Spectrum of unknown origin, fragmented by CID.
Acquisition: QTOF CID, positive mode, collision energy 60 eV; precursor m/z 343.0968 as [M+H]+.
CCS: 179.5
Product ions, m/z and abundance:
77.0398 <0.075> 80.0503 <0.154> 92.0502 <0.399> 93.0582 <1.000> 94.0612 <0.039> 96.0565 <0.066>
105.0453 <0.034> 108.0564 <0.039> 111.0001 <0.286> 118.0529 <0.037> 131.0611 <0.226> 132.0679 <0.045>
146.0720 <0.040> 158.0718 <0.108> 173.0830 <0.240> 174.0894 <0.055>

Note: [M+H]+ assumed; M = 343.0968 - 1.0073 = 342.0895 Da.
Elemental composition C17H15ClN4O2 (+3.4 ppm, RDBE 12), picked from 101 formulas within 10 ppm.
Assigned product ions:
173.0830 C9H9N4+, loss of C8H7ClO2
158.0718 C9H8N3+, loss of C8H8ClNO2
111.0001 C6H4Cl+, loss of C11H12N4O2
108.0564 C5H6N3+, loss of C12H10ClNO2
96.0565 C4H6N3+, loss of C13H10ClNO2
93.0582 C6H7N+, loss of C11H9ClN3O2
92.0502 C6H6N+, loss of C11H10ClN3O2
80.0503 C5H6N+, loss of C12H10ClN3O2
77.0398 C6H5+, loss of C11H11ClN4O2; phenyl
Assigned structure c1c(Cl)cccc1OCC(=O)Nc1ccn(Cc2ccncc2)n1; molecular formula C17H15ClN4O2.
